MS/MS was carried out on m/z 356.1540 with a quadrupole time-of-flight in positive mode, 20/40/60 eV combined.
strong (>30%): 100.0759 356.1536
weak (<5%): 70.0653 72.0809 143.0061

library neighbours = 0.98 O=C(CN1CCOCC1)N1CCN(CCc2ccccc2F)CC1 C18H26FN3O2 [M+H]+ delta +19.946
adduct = [M+H]+
formula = C17H23ClFN3O2
fragments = 100.0759 C5H10NO+, 70.0653 C4H8N+
smiles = O=C(CN1CCOCC1)N1CCN(Cc2ccc(F)cc2Cl)CC1
